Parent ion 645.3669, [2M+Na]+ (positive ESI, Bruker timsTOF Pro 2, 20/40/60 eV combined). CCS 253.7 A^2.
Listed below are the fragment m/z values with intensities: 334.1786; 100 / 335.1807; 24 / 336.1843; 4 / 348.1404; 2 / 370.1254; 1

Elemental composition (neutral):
C20H25NO2
Fragment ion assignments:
334.1786 C20H25NNaO2+
Equivalents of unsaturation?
9
